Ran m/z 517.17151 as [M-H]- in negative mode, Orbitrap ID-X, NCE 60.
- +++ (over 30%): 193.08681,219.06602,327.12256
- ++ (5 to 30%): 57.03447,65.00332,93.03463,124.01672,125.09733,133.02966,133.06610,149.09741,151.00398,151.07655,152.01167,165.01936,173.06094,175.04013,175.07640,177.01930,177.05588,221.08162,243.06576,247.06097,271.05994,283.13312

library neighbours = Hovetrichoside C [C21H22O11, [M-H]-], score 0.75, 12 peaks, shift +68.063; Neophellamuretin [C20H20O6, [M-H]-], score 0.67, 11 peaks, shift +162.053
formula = C26H30O11
precursor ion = C26H29O11-
